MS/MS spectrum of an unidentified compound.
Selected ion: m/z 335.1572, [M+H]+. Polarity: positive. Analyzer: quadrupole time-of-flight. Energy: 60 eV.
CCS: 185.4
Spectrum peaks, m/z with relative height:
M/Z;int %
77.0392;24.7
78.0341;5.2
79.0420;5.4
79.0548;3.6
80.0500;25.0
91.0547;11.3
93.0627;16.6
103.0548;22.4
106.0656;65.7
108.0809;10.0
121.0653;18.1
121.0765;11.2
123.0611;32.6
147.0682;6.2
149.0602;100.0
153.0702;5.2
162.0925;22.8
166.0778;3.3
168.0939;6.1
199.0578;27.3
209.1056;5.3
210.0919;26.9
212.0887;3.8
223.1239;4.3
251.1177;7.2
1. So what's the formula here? C18H20F2N2O2
2. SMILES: Cc1cc(C(=O)N(C)C(C)c2cccnc2)cc(C)c1OC(F)F
